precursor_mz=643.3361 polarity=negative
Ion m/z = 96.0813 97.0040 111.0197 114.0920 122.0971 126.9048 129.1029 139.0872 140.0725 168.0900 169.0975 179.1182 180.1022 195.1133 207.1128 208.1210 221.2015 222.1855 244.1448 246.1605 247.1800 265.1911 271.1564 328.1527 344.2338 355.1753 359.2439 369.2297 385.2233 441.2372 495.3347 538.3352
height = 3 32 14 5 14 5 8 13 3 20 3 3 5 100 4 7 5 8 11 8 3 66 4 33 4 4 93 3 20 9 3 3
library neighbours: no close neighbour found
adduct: [M+Cl]-
formula: C33H48N6O5
fragments: 359.2439 C20H31N4O2-; 122.0971 C8H12N-; 111.0197 C4H3N2O2-
smiles: CCC(C)C(NC(=O)C(CC1CCCCC1)NC(=O)c1ccno1)C(=O)NCc1cccc(C(=O)N2CCC(CN)CC2)c1
instrument: Orbitrap ID-X
collision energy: 60% (normalized)
